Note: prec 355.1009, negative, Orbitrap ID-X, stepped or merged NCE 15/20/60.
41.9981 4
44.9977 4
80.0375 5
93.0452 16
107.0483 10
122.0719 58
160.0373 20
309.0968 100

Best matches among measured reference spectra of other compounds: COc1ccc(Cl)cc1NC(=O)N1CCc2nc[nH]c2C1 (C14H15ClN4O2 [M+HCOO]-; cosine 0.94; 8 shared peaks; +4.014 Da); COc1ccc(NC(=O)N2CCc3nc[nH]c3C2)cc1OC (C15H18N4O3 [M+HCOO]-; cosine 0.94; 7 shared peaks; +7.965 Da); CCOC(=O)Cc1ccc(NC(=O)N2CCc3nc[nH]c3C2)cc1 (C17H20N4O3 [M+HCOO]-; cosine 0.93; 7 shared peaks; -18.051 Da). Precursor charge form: [M+HCOO]-. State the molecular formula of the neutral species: C14H13F3N4O. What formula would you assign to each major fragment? 309.0968 C14H12F3N4O-; 160.0373 C7H5F3N-; 122.0719 C6H8N3-. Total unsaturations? 9. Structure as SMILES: O=C(Nc1ccccc1C(F)(F)F)N1CCc2nc[nH]c2C1. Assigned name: N-[2-(TRIFLUOROMETHYL)PHENYL]-1H,4H,5H,6H,7H-IMIDAZO[4,5-C]PYRIDINE-5-CARBOXAMIDE.
